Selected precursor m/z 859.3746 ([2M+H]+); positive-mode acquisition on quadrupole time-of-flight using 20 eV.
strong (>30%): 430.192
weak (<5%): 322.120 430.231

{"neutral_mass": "429.1835", "formula": "C21H27N5O3S", "precursor_ion": "C42H55N10O6S2+"}
